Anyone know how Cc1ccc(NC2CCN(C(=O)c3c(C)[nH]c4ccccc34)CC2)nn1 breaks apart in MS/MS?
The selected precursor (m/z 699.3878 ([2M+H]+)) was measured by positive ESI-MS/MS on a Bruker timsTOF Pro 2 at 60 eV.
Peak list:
84.081 : 4 C5H10N+
110.071 : 7 C5H8N3+
158.061 : 85 C10H8NO+
176.117 : 3 C10H14N3+
193.145 : 100 C10H17N4+
Ion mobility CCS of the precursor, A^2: 263.1
